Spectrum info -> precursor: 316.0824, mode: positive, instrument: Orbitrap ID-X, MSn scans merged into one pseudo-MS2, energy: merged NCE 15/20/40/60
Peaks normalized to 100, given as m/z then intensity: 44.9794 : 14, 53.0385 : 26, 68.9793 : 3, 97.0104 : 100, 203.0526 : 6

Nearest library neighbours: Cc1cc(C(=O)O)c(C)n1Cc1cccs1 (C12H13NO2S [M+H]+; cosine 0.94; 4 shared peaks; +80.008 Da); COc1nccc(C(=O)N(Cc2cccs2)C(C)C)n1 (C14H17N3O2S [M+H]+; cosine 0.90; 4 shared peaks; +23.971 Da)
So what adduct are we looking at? [M+H]+
Computed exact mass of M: 315.0752
Possible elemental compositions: C17H17NOS2 (-0.1 ppm), C9H19ClN3O5P (+0.1 ppm), C9H19ClFN5S2 (-1.0 ppm), C7H15F2N7OS2 (+1.2 ppm), C12H12F3N5S (-4.5 ppm); 27 CHNOPSFCl formulas within 5 ppm
Based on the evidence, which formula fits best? C17H17NOS2
MS2 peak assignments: 203.0526 C12H11OS+; 97.0104 C5H5S+
Resolved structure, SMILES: c1cc(CNCc2cccs2)ccc1OCc1cccs1
Which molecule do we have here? N-[4-(2-thienylmethoxy)benzyl]-N-(2-thienylmethyl)amine
